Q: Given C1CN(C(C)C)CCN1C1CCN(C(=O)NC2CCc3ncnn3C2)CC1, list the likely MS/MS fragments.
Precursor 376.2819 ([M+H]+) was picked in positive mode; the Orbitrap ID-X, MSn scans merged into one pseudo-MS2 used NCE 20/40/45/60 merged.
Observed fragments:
strong (>30%): 83.048 [C3H5N3+] 165.077 [C7H9N4O+]
medium (5-30%): 55.054 [C4H7+] 56.049 [C3H6N+] 84.081 [C5H10N+] 87.092 [C4H11N2+] 96.044 [C5H6NO+] 122.071 [C6H8N3+] 126.115 [C7H14N2+] 129.139 [C7H17N2+] 195.137 [C10H17N3O+] 212.212 [C12H26N3+] 376.282 [C19H34N7O+]
weak (<5%): 44.049 [C2H6N+] 95.060 [C5H7N2+] 111.092 [C6H11N2+]
